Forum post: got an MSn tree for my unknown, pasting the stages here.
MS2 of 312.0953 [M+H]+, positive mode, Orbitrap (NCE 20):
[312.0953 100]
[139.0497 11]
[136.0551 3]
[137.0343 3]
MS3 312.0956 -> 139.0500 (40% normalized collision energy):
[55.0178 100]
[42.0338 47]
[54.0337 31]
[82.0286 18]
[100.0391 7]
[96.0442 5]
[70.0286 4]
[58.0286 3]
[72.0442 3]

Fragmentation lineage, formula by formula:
C14H13F3N3O2+ -(C8H6F3N)-> C6H7N2O2+
Question: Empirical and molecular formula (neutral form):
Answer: C14H12F3N3O2
Question: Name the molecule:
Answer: 2-METHOXY-N-{[2-(TRIFLUOROMETHYL)PHENYL]METHYL}PYRIMIDINE-5-CARBOXAMIDE
Question: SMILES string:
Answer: COc1ncc(C(=O)NCc2ccccc2C(F)(F)F)cn1
